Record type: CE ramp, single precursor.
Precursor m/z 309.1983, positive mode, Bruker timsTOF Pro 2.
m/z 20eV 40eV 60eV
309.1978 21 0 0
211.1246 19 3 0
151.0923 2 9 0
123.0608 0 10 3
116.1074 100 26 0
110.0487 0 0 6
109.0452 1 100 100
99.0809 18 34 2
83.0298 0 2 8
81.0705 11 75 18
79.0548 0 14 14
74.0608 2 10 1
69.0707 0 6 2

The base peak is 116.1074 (C6H14NO+) when the collision energy is low and 109.0452 (C7H6F+) when it is high.
Give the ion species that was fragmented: [M+H]+. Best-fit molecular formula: C17H25FN2O2. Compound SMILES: CC1CC(NC(=O)NCC(C)(C)c2cccc(F)c2)CCO1.
